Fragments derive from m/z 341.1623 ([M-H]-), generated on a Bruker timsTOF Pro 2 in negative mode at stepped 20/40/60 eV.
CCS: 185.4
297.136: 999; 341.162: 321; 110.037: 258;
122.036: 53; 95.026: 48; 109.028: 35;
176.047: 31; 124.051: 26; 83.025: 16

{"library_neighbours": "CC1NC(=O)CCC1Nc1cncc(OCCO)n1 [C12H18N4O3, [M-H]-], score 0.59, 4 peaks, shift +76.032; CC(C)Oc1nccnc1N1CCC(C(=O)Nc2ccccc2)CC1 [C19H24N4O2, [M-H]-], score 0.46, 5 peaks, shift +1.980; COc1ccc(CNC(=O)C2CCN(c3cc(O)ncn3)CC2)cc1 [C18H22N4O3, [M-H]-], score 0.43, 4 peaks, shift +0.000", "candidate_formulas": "C18H22N4O3 (+1.1 ppm), C16H24F2N4S (+1.8 ppm), C15H26ClF3N2O (+2.9 ppm), C15H32ClO4P (-9.1 ppm), C16H29F3S2 (+9.6 ppm); 49 CHNOPSFCl formulas within 10 ppm", "formula": "C18H22N4O3", "fragments": "297.136 C16H17N4O2-, 122.036 C5H4N3O-, 110.037 C4H4N3O-", "smiles": "CN1C(=O)CC(CNc2cncc(OCCO)n2)C1c1ccccc1", "name": "(4S,5R)-4-({[6-(2-hydroxyethoxy)pyrazin-2-yl]amino}methyl)-1-methyl-5-phenylpyrrolidin-2-one"}
